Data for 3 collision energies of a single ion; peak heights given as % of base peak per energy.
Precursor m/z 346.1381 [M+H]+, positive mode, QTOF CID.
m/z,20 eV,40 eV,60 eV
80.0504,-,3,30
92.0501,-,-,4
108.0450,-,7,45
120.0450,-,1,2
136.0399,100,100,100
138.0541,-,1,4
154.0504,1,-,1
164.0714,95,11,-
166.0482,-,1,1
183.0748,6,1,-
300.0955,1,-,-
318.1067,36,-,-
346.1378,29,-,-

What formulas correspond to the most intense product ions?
318.1067 C13H15F3N3O3+, 136.0399 C7H6NO2+, 108.0450 C6H6NO+
Formula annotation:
C15H18F3N3O3
Resolved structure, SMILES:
CCOc1nc(C)ccc1C(=O)N1CC(C(N)=O)C(C(F)(F)F)C1
